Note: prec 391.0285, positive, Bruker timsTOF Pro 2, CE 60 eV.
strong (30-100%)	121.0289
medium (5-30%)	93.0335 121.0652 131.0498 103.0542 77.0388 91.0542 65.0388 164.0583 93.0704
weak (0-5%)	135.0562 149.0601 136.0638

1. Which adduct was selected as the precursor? [M+H]+
2. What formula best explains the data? C17H15BrN2O4
3. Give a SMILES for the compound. CCOc1ccccc1C(=O)Nc1cc2c(cc1Br)NC(=O)CO2
